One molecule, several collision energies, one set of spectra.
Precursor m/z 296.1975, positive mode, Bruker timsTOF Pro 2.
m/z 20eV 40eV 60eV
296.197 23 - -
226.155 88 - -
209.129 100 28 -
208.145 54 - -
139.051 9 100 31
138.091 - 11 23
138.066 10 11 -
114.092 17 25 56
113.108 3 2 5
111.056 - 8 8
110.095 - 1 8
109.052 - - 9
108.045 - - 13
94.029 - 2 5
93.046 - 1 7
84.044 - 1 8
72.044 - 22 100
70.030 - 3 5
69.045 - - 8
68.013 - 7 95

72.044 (C3H6NO+) becomes the base peak at high energy, while 209.129 (C11H17N2O2+) holds that role at low energy.
{"adduct": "[M+H]+", "formula": "C15H25N3O3", "smiles": "CCC(CC)c1cc(C(=O)NCCNC(=O)C(C)C)on1", "name": "2-methyl-N-(2-{[3-(pentan-3-yl)-1,2-oxazol-5-yl]formamido}ethyl)propanamide"}
